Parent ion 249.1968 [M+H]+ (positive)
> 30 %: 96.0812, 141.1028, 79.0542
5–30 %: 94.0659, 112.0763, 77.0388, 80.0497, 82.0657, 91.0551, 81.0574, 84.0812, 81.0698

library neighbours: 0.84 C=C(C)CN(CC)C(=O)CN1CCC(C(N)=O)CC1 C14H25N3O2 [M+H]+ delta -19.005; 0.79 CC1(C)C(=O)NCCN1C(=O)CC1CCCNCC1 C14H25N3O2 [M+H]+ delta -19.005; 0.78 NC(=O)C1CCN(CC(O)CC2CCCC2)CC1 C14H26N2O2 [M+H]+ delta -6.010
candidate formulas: C15H24N2O (+2.7 ppm), C13H29O2P (-4.0 ppm), C8H21FN8 (+8.9 ppm); 5 CHNOPSFCl formulas within 10 ppm
formula: C15H24N2O
groups: amide, tertiary amine, piperidine, pyrrolidine
smiles: O=C(NC1(C2CCC2)CCC1)C12CCN(CC1)C2
instrument: Bruker timsTOF Pro 2
collision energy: 60 eV
ccs: 168.4
